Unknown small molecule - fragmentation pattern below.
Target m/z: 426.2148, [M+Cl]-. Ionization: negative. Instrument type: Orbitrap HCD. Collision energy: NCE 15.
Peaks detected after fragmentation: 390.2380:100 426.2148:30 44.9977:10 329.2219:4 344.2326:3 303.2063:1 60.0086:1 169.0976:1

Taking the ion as [M+Cl]-, the neutral mass is 426.2148 - 34.9694 = 391.2454 Da.
Candidates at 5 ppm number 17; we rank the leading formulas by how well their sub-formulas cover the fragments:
C14H30FN9O3 -0.4 ppm, 100%
C15H34N7O3P -1.7 ppm, 100%
C16H34ClN7O2 -2.2 ppm, 100%
C21H33N3O4 -4.4 ppm, 100%
Tie-break: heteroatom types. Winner C21H33N3O4 (-4.4 ppm, RDBE 7); runner-up C14H30FN9O3 needs more element kinds.
Going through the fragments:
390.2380 C21H32N3O4-, loss of hydrogen chloride (ClH)
344.2326 C20H30N3O2-, loss of CH3ClO2
329.2219 C20H29N2O2-, loss of CH4ClNO2
44.9977 CHO2-, loss of C20H32ClN3O2
Molecule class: Hybrid peptides
In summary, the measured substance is CNC(=O)C(NC(=O)C(CCCc1ccccc1)C(C)N(O)C=O)C(C)(C)C, of composition C21H33N3O4.
